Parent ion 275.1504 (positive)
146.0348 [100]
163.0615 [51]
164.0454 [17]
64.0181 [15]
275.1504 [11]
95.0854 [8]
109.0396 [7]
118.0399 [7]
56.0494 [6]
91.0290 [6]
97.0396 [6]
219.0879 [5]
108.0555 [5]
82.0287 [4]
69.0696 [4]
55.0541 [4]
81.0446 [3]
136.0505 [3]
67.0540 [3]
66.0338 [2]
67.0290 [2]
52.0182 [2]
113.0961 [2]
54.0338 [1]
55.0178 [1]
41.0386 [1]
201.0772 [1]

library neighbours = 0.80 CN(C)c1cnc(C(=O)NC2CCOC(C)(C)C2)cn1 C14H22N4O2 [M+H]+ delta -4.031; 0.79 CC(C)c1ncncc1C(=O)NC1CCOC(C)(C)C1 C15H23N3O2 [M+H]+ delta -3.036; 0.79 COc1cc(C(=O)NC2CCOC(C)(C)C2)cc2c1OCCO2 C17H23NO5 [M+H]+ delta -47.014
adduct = [M+H]+
neutral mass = 274.1430
formula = C14H18N4O2
fragments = 163.0615 C7H7N4O+; 146.0348 C7H4N3O+; 118.0399 C6H4N3+; 95.0854 C7H11+; 64.0181 C4H2N+
smiles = CC1(C)CC(NC(=O)c2cnn3cccnc23)CCO1
instrument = Orbitrap ID-X, MSn scans merged into one pseudo-MS2
collision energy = stepped or merged NCE 15/20/40/60
